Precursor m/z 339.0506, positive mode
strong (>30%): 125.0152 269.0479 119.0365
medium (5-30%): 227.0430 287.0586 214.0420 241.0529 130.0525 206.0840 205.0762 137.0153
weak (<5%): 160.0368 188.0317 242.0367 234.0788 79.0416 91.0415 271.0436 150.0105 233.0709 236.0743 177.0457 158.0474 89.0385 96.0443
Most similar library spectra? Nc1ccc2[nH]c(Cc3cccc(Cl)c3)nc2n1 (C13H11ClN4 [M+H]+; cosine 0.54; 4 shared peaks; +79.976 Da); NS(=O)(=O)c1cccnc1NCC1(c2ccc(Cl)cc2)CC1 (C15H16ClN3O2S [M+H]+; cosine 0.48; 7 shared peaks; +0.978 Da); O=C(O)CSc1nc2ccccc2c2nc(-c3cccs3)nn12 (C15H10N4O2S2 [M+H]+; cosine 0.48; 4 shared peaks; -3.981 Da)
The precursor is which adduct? [M+H]+
Formula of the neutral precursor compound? C16H10ClF3N2O
Looking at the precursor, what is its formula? C16H11ClF3N2O+
Major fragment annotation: 269.0479 C15H10ClN2O+, 241.0529 C14H10ClN2+, 227.0430 C10H6F3N2O+, 130.0525 C8H6N2+, 125.0152 C7H6Cl+
In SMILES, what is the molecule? O=C(c1nc(Cc2ccc(Cl)cc2)n2ccccc12)C(F)(F)F
Which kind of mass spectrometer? Orbitrap ID-X
Collision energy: NCE 60
